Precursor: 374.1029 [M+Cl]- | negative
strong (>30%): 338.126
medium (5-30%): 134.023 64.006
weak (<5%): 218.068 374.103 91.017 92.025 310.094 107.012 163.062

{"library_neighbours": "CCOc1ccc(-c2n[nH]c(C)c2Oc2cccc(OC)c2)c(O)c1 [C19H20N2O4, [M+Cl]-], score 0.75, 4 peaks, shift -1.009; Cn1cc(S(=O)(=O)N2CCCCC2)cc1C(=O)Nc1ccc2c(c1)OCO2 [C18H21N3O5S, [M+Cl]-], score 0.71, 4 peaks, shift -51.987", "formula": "C17H17N5O3", "fragments": "338.126 C17H16N5O3-; 218.068 C9H8N5O2-", "groups": "amide; ketone; benzene ring", "smiles": "CCOc1nccn2c(CNC(=O)c3ccc(C(C)=O)cc3)nnc12", "instrument": "Orbitrap ID-X, MSn scans merged into one pseudo-MS2", "collision_energy": "NCE 15/20/40/60 merged"}
